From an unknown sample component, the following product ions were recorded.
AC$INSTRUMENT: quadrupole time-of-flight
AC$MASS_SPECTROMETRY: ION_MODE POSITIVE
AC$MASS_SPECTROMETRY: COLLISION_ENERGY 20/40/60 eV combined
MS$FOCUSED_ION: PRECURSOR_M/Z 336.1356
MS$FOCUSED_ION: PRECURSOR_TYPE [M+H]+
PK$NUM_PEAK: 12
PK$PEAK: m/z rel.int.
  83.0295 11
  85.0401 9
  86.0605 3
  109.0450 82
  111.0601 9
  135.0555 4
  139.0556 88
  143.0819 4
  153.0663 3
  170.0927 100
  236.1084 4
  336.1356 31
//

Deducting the [M+H]+ adduct from the precursor gives 336.1356 - 1.0073 = 335.1283 Da.
formula_candidates=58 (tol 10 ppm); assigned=C16H18FN3O4; error=+0.6 ppm; rdbe=9
Observed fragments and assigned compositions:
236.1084 C13H15FNO2+, loss of C3H4N2O2
170.0927 C7H12N3O2+, loss of C9H7FO2
143.0819 C6H11N2O2+, loss of C10H8FNO2
139.0556 C8H8FO+, loss of C8H11N3O3
135.0555 C7H7N2O+, loss of C9H12FNO3
111.0601 C7H8F+, loss of C9H11N3O4
109.0450 C7H6F+, loss of C9H13N3O4; fluorobenzyl
85.0401 C3H5N2O+, loss of C13H14FNO3
83.0295 C5H4F+, loss of C11H15N3O4
Output: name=2-(5-fluoro-2-methoxyphenyl)-N-[(3S,4S)-4-(1H-pyrazol-4-yloxy)oxolan-3-yl]acetamide; formula=C16H18FN3O4; smiles=COc1ccc(F)cc1CC(=O)NC1COCC1Oc1cn[nH]c1
